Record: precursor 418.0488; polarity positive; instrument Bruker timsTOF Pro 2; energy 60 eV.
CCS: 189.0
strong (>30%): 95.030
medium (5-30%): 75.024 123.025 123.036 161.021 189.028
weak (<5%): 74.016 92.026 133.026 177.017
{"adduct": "[M+H]+", "neutral_mass": "417.0406", "precursor_ion": "C16H12F4N3O4S+", "fragments": "123.025 C7H4FO+", "formula": "C16H11F4N3O4S", "rdbe": "11", "groups": "sulfonamide, benzene ring, trifluoromethyl, aryl fluoride", "name": "N-{[5-(3-fluorophenyl)-1,2,4-oxadiazol-3-yl]methyl}-4-(trifluoromethoxy)benzene-1-sulfonamide", "smiles": "O=S(=O)(NCc1noc(-c2cccc(F)c2)n1)c1ccc(OC(F)(F)F)cc1"}
